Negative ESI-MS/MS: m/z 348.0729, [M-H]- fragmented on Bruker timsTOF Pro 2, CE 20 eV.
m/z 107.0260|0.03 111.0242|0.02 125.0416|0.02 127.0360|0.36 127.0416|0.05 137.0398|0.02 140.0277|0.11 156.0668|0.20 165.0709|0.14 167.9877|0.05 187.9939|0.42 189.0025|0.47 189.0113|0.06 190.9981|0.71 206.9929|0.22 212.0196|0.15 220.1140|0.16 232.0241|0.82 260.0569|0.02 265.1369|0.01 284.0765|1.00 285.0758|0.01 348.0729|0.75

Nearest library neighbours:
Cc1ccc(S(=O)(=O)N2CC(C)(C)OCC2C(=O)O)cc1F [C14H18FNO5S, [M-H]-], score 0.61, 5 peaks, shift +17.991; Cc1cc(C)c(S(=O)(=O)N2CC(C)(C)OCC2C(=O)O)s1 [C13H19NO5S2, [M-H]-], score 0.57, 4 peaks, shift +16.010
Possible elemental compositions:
C14H17F2NO5S (+1.8 ppm), C16H14F2N3O2P (+2.9 ppm), C13H19NO8S (-8.5 ppm), C9H16ClN9O2S (-9.9 ppm); 95 CHNOPSFCl formulas within 10 ppm
Neutral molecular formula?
C14H17F2NO5S
Proposed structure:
Cc1cc(F)c(S(=O)(=O)N2CC(C)(C)OCC2C(=O)O)cc1F
Compound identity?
4-(2,5-difluoro-4-methylbenzenesulfonyl)-6,6-dimethylmorpholine-3-carboxylic acid
